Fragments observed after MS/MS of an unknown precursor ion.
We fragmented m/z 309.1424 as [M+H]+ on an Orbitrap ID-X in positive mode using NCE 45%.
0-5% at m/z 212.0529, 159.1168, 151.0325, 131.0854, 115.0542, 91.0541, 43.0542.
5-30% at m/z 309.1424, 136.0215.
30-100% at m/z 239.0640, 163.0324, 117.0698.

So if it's [M+H]+, the molecule itself is 309.1424 - 1.0073 = 308.1351 Da.
5 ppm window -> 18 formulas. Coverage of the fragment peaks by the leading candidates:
C19H20N2S +1.3 ppm, 100%
C11H16N8O3 +1.9 ppm, 94%
C16H21FN2OS -2.4 ppm, 82%
C18H22ClFO +2.6 ppm, 78%
The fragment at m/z 136.0215 argues against C11H16N8O3, since only C19H20N2S gives a fit, namely C7H6NS+.
Best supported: C19H20N2S, mass error +1.3 ppm, RDBE 11.
Given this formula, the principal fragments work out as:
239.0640 C14H11N2S+, loss of C5H10
163.0324 C8H7N2S+, loss of C11H14
159.1168 C12H15+, loss of C7H6N2S
136.0215 C7H6NS+, loss of C12H15N
117.0698 C9H9+, loss of C10H12N2S
All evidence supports C19H20N2S with the connectivity CC(C)C1CN2C(=NC1c1ccccc1)Sc1ccccc12.
Caveat: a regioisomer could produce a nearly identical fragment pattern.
